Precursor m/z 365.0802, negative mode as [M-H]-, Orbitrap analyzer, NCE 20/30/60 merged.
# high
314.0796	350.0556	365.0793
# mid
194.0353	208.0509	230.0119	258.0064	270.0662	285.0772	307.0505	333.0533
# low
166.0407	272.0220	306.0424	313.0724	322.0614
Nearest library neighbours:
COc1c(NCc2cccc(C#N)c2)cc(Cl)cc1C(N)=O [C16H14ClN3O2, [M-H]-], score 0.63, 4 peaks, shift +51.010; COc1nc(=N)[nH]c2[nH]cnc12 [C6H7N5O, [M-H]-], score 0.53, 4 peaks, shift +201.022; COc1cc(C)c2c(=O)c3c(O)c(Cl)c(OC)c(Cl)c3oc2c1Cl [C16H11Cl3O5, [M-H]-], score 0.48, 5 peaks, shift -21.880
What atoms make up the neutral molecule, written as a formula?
C19H15ClN4O2
Which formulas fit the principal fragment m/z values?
350.0556 C18H11ClN4O2-; 314.0796 C18H10N4O2-; 230.0119 C11H5ClN3O-
Name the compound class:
Pyridoindoles
Structure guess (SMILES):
COc1c(Cl)cc2c([nH]c3cnccc32)c1NC(=O)c1cccnc1C
